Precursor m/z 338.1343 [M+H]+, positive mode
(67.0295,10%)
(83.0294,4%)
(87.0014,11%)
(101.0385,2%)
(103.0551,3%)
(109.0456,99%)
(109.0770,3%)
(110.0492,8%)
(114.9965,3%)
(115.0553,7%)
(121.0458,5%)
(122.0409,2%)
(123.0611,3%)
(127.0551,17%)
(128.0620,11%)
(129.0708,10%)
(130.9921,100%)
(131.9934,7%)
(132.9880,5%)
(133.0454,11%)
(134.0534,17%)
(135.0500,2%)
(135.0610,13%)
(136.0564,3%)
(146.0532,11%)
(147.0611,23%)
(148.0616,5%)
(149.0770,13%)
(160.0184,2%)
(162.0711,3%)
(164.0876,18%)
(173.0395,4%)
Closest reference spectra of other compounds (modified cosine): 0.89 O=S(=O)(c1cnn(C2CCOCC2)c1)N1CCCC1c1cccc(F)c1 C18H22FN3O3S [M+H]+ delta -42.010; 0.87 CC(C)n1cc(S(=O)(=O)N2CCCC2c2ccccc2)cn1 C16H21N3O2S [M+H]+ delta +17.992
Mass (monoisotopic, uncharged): 337.1260
So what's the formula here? C16H20FN3O2S
Fragment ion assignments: 147.0611 C10H8F+; 130.9921 C3H3N2O2S+; 109.0456 C7H6F+
In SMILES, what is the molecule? C1(c2cccc(F)c2)CCN(S(=O)(=O)c2cn(C(C)C)cn2)C1
Identify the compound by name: 4-{[3-(3-fluorophenyl)pyrrolidin-1-yl]sulfonyl}-1-(propan-2-yl)-1H-imidazole
Instrument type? Bruker timsTOF Pro 2
Which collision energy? 60 eV
CCS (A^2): 172.5
